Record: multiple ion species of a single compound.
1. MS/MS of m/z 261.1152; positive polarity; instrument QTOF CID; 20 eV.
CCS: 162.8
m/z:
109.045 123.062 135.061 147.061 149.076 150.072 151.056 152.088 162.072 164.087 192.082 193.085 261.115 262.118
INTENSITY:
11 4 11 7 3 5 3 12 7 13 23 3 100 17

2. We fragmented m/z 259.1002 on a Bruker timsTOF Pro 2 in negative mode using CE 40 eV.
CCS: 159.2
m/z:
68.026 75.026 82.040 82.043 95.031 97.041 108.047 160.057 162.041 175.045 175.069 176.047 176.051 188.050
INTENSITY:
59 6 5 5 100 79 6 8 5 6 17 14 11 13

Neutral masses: 260.1079 from 261.1152 as [M+H]+; 260.1075 from 259.1002 as [M-H]-.
Suggest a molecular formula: C13H13FN4O. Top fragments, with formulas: from the [M-H]- precursor, 160.057 C10H7FN-, 95.031 C6H4F-, 82.040 C3H4N3-, 68.026 C2H2N3-. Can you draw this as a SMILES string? O=C(Cn1ccnn1)NC1(c2cccc(F)c2)CC1. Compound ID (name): N-[1-(3-fluorophenyl)cyclopropyl]-2-(1H-1,2,3-triazol-1-yl)acetamide.
